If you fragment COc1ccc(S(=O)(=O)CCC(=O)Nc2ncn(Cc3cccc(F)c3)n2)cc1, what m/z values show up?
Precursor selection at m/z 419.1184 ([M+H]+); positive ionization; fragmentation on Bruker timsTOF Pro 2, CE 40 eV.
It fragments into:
109.0458|333
127.0223|24
155.0166|1000
193.0891|175
229.0892|40
247.0998|96
Collision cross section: 203.8
